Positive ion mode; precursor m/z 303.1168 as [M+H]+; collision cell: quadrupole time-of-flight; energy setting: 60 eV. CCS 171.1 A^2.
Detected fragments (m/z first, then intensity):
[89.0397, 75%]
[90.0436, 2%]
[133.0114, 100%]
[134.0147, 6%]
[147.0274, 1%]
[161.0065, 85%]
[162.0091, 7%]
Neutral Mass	302.1089
Formula	C16H18N2O2S
Smiles	N1(C(C)=O)CCC(CNC(=O)c2csc3ccccc23)C1
